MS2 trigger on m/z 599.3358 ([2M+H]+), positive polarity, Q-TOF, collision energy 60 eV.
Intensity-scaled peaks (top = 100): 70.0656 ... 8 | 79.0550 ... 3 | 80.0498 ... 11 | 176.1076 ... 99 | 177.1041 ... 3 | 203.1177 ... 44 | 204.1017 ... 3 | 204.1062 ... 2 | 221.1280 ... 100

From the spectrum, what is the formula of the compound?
C17H21N3O2
Identify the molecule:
1-(2-methoxyphenyl)-3-{[(1H-pyrrol-3-yl)methyl]amino}piperidin-2-one
Propose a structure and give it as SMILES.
COc1ccccc1N1CCCC(NCc2cc[nH]c2)C1=O
